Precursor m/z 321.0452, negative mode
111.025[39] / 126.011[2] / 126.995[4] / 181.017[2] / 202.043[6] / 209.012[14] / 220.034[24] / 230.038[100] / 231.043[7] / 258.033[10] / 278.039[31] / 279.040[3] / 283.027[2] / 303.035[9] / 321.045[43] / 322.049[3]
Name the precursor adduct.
[M-H]-
Formulas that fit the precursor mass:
C8H11F5N4O2S (+0.6 ppm), C9H20Cl2N2O4S (+1.2 ppm), C15H12ClFN2O3 (+1.3 ppm), C11H14O11 (-3.5 ppm), C10H10ClF3N6O (-9.9 ppm); 94 CHNOPSFCl formulas within 10 ppm
Predicted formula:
C15H12ClFN2O3
Write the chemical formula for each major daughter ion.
278.039 C14H10ClFNO2-, 230.038 C13H9ClNO-, 111.025 C6H4FO-
Which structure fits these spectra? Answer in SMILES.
NC(=O)c1c(Cl)cccc1NC(=O)COc1ccccc1F
Q: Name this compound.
2-chloro-6-[2-(2-fluorophenoxy)acetamido]benzamide
MS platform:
Bruker timsTOF Pro 2
Which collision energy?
20 eV
Collision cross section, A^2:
168.9
